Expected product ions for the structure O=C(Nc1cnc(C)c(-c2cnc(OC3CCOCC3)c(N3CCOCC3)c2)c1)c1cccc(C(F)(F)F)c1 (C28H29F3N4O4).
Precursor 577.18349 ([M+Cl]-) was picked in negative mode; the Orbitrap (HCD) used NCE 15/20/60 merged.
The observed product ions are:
```text
541.20456 = 100 [C28H28F3N4O4-]
457.14737 = 19
311.11365 = 13
397.09009 = 13
398.11057 = 9
145.02669 = 8 [C7H4F3-]
425.12161 = 7
399.11633 = 5
281.10318 = 4
426.12946 = 3
384.09460 = 3
411.10574 = 3
358.07855 = 3
385.09439 = 2
267.08752 = 2
293.10303 = 2
```
